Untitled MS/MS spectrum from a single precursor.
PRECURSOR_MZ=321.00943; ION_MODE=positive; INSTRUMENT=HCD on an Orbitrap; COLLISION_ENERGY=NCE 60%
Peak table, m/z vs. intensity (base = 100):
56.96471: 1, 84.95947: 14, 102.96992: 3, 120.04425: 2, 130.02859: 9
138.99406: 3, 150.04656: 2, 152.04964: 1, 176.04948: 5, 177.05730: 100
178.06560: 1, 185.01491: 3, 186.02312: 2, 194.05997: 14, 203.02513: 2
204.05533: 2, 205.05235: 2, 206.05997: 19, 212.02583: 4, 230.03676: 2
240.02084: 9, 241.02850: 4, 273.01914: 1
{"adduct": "[M+H-H2O]+", "formula": "C14H11ClN2O4S", "smiles": "NS(=O)(=O)c1cc(C2(O)NC(=O)c3ccccc32)ccc1Cl", "name": "chlorthalidone"}
